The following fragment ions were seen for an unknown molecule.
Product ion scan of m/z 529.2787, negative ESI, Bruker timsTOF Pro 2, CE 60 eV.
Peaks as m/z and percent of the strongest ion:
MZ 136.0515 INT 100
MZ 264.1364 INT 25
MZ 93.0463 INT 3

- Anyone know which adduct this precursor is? [2M-H]-
- Which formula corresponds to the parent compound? C13H19N3O3
- Any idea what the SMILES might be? CCC(CC)(CNC(=O)c1cnnc(C)c1)C(=O)O
